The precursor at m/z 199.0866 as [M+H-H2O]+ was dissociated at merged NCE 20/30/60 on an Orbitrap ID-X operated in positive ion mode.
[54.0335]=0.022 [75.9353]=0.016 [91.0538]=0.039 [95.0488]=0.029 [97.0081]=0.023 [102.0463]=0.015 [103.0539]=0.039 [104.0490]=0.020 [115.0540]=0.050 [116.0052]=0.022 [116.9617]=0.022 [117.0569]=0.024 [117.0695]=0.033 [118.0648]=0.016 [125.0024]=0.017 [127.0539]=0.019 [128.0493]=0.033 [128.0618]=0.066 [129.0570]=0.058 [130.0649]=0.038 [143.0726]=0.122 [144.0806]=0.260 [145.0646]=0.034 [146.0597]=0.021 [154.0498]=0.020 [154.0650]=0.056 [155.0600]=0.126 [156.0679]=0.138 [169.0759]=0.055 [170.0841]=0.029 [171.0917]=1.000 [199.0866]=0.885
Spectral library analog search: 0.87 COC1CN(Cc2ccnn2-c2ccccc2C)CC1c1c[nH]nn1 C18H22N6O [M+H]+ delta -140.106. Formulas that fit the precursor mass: C12H12N2O2 (0.0 ppm), C9H16ClF3 (+2.9 ppm), C7H13ClN6 (+4.0 ppm), C7H15F3N2S (-4.2 ppm). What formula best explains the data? C12H12N2O2. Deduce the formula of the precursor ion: C12H11N2O+. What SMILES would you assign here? Cn1nc(C2CC2C(=O)O)c2ccccc21.
